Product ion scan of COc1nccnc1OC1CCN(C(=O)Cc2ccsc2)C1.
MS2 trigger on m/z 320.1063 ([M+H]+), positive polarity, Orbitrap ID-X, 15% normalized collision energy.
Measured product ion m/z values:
m/z        intensità
---------------------
70.065     1000
127.050    89
193.077    34
194.063    502
221.072    20
320.106    316
